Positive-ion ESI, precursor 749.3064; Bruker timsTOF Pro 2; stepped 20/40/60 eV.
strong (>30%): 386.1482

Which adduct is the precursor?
[2M+Na]+
What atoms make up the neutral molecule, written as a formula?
C21H21N3O3
Top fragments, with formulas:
386.1482 C21H21N3NaO3+
